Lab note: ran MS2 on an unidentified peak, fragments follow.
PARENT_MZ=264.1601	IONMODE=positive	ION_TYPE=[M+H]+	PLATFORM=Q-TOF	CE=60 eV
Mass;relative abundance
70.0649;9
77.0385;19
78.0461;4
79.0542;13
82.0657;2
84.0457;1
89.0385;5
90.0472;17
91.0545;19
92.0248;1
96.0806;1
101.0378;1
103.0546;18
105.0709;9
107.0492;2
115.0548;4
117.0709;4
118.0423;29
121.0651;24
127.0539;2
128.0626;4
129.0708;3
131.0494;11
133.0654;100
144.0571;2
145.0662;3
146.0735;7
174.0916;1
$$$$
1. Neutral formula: C15H21NO3
2. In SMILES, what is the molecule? COc1ccc(C2CCN(CCC(=O)O)CC2)cc1
